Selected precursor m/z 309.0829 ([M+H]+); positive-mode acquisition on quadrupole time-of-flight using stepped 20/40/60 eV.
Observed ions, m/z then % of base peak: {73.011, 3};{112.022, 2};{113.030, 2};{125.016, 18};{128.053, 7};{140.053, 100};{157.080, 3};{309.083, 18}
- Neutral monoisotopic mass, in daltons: 308.0750
- m/z 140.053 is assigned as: C7H10NS+
- The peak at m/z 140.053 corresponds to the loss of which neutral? C8H8ClNO
- Do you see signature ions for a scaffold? 125.016 = chlorobenzyl
- Neutral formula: C15H17ClN2OS
- Ring/double-bond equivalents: 8
- Suggested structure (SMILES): c1cccc(Cl)c1CC(=O)NCC(C)c1nc(C)cs1
